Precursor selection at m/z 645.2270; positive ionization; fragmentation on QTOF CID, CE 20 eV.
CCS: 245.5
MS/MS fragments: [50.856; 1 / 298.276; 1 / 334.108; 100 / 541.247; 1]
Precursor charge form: [2M+Na]+. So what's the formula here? C16H14FN5O.
